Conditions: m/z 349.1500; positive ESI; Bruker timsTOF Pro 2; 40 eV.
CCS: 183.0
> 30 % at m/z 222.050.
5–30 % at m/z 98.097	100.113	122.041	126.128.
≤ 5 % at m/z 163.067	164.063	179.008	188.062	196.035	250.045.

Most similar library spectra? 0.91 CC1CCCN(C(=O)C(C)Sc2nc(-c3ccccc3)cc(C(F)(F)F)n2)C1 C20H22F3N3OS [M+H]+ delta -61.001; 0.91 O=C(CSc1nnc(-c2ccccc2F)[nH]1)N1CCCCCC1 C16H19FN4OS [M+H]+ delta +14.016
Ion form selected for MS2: [M+H]+
Elemental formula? C17H21FN4OS
Main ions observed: 222.050 C10H9FN3S+, 126.128 C8H16N+, 100.113 C6H14N+
Notes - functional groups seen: amide, thioether, benzene ring, piperidine, aryl fluoride
Canonical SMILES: Fc1ccccc1-c1n[nH]c(SC(C)C(=O)N2CCC(C)CC2)n1
What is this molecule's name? 2-{[3-(2-fluorophenyl)-1H-1,2,4-triazol-5-yl]sulfanyl}-1-(4-methylpiperidin-1-yl)propan-1-one
